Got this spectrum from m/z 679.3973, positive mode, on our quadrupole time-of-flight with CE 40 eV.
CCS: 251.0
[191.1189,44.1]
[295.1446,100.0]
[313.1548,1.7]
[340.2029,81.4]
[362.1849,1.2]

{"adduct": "[2M+H]+", "formula": "C20H25N3O2", "precursor_ion": "C40H51N6O4+", "fragments": "340.2029 C20H26N3O2+; 295.1446 C18H19N2O2+; 191.1189 C11H15N2O+", "smiles": "CCc1ccccc1NC(=O)CNc1cc(C(=O)N(C)C)ccc1C"}
